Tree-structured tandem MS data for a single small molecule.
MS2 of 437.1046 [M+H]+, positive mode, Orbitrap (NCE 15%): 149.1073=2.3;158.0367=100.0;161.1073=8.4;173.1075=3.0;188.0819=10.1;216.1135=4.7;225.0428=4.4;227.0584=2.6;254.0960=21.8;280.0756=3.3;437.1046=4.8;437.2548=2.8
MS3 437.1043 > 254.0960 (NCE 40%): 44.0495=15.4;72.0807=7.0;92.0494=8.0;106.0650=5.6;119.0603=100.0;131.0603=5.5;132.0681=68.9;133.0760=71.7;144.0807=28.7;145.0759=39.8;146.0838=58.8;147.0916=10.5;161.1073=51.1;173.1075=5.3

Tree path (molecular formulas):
C19H22ClN4O4S+ -(C8H6ClNO2)-> C11H16N3O2S+
Composition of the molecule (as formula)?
C19H21ClN4O4S
Give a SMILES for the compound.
COc1ccc(Cl)cc1NC(=O)NCCN1c2ccccc2N(C2CC2)S1(=O)=O
